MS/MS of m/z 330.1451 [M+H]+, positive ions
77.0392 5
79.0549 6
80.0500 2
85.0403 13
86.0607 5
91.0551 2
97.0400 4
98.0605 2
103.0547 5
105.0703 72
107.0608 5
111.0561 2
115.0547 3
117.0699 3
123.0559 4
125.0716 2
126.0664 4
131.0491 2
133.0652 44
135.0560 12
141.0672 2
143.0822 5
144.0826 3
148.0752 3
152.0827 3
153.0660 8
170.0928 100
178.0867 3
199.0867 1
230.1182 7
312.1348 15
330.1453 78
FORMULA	C17H19N3O4
FRAGMENTS	312.1348 C17H18N3O3+; 170.0928 C7H12N3O2+; 133.0652 C9H9O+; 105.0703 C8H9+; 85.0403 C3H5N2O+
NAME	2-(1,3-dihydro-2-benzofuran-5-yl)-N-[(3S,4S)-4-(1H-pyrazol-4-yloxy)oxolan-3-yl]acetamide
SMILES	O=C(Cc1ccc2c(c1)COC2)NC1COCC1Oc1cn[nH]c1
INSTRUMENT	Bruker timsTOF Pro 2
COLLISION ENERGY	stepped 20/40/60 eV
CCS	170.9
